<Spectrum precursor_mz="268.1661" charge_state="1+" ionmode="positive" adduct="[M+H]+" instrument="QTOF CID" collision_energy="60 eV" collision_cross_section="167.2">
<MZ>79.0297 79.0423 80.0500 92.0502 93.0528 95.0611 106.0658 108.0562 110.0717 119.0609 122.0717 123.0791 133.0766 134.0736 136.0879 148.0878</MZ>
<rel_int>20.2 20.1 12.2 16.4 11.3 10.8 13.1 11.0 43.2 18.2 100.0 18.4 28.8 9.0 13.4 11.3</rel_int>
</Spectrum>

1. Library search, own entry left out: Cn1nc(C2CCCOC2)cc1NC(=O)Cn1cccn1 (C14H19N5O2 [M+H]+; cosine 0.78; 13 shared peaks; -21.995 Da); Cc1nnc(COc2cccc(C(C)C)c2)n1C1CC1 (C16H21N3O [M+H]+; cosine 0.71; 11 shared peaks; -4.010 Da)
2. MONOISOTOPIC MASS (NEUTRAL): 267.1583
3. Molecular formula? C13H21N3O3
4. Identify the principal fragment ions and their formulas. 136.0879 C7H10N3+; 133.0766 C8H9N2+; 122.0717 C6H8N3+; 119.0609 C7H7N2+; 110.0717 C5H8N3+; 92.0502 C6H6N+; 79.0423 C5H5N+; 79.0297 C4H3N2+
5. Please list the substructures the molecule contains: amide; pyrazole
6. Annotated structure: CCOCC(=O)Nc1cc(C2CCCOC2)nn1C
